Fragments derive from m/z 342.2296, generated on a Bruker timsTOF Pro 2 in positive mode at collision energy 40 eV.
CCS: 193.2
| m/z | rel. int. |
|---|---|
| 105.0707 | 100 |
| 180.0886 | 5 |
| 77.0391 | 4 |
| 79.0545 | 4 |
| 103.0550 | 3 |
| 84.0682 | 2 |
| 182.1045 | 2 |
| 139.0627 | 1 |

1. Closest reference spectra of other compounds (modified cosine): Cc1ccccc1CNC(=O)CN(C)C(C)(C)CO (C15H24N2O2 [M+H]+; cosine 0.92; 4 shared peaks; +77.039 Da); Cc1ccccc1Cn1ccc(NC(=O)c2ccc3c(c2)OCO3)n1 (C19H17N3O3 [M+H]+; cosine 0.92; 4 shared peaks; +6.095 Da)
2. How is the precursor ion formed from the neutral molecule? [M+H]+
3. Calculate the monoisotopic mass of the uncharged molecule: 341.2216
4. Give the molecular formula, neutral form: C19H27N5O
5. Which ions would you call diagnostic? 77.0391 = phenyl
6. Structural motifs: amide; tertiary amine; benzene ring; piperazine
7. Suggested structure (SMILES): Cc1ccccc1CN1CCN(C(=O)c2ncn(C(C)(C)C)n2)CC1
